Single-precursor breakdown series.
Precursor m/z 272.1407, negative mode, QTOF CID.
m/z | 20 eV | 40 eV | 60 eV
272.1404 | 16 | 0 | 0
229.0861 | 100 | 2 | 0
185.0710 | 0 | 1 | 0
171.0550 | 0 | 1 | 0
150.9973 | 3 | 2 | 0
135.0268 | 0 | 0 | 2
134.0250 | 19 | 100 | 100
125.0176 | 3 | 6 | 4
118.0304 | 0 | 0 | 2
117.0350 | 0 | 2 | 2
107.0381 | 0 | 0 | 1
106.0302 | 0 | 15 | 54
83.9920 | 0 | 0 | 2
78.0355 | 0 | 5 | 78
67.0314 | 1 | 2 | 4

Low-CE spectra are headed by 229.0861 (C12H11N3O2-); high-CE spectra are headed by 134.0250 (C7H4NO2-).
adduct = [M-H]-
formula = C15H19N3O2
smiles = CC(C)Oc1ccc(NC(=O)CCn2cccn2)cc1
